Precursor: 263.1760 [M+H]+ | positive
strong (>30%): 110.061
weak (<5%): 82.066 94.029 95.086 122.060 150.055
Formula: C15H22N2O2
Fragments: 110.061 C6H8NO+
Smiles: Cc1ccc(OCC(=O)NC2CCCCCC2)cn1
Name: N-cycloheptyl-2-[(6-methylpyridin-3-yl)oxy]acetamide
Instrument: Bruker timsTOF Pro 2
Collision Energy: 40 eV
Ccs: 171.5
